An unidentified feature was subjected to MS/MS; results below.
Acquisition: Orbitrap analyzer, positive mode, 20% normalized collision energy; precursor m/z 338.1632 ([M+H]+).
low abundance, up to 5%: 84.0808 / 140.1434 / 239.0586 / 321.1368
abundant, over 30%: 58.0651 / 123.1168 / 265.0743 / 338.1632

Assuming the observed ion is [M+H]+, M is 338.1632 - 1.0073 = 337.1559 Da.
Of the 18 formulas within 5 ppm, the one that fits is C17H24ClN3O2 (+0.6 ppm, RDBE 7).
Subformula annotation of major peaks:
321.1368 C17H22ClN2O2+, loss of ammonia (H3N)
265.0743 C13H14ClN2O2+, loss of C4H11N
123.1168 C9H15+, loss of C8H10ClN3O2
58.0651 C3H8N+, loss of C14H17ClN2O2
Parts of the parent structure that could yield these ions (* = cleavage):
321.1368 *C(C)(C)CC(CC(*)(C)C)NC(=O)C(=O)Nc1ccc(Cl)cc1
Verdict: C1(C)(C)CC(NC(=O)C(=O)Nc2ccc(Cl)cc2)CC(C)(C)N1 (formula C17H24ClN3O2).
